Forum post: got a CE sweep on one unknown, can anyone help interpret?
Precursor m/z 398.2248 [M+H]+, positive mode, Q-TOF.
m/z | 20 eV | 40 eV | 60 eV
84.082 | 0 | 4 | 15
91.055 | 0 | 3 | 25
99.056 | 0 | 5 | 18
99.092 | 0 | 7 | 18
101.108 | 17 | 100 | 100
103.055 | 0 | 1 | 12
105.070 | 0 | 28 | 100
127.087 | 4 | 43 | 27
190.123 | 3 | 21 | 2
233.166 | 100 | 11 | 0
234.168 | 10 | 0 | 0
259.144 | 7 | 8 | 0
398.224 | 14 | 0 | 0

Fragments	190.123 C12H16NO+, 127.087 C6H11N2O+, 105.070 C8H9+, 103.055 C8H7+, 101.108 C5H13N2+, 99.092 C5H11N2+, 99.056 C4H7N2O+, 84.082 C5H10N+
Formula	C23H28FN3O2
Smiles	O=C(CCc1ccccc1)N1CCCN(C(=O)NCCc2ccc(F)cc2)CC1
Name	N-[2-(4-fluorophenyl)ethyl]-4-(3-phenylpropanoyl)-1,4-diazepane-1-carboxamide
